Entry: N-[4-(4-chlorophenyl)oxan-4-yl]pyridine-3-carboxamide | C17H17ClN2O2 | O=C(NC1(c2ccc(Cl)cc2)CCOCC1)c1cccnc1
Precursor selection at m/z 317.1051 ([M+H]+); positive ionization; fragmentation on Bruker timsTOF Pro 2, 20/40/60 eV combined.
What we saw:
78.034 , 11; 80.050 , 28; 96.045 , 3; 106.029 , 3; 123.056 , 100; 317.106 , 34
